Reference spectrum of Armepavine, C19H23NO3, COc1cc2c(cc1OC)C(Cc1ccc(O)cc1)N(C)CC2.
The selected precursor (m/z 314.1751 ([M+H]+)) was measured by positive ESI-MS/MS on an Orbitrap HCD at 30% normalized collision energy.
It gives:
ProductMz	44.0494	107.0490	121.0649	145.0649	151.0752	177.0917	189.0913	252.1151	268.1085	271.1347	283.1339	314.1762
Relative intensity	7	100	6	24	15	6	35	10	9	8	61	32
ion	C2H6N+	C7H7O+	C8H9O+	C10H9O+	C9H11O2+	C11H13O2+	C12H13O2+	C17H16O2+	C17H16O3+	-	C18H19O3+	C19H24NO3+
